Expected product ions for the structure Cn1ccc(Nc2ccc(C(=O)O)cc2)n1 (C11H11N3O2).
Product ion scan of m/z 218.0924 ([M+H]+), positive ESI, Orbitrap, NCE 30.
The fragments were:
Dominant [30-100%]: [174.103 [C10H12N3+] 218.092 [C11H12N3O2+]]
Intermediate [5-30%]: [92.049 [C6H6N+] 96.055 [C4H6N3+] 106.065 159.079 [C9H9N3+] 172.087 [C10H10N3+] 173.095 [C10H11N3+] 190.097 [C10H12N3O+] 200.082 [C11H10N3O+]]
Minor [0-5%]: [104.049 [C7H6N+] 130.065 132.068 133.076 145.076 157.076 [C10H9N2+]]
